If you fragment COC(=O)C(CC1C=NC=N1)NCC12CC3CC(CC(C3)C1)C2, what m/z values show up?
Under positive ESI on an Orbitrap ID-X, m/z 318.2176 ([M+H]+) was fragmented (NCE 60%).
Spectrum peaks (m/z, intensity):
# big peaks
93.0695; 149.1322; 258.1967
# mid-size peaks
67.0539; 79.0539; 81.0696; 83.0600; 107.0852; 110.0709; 121.1009
# small peaks
69.0695; 83.0853; 91.0539; 95.0852
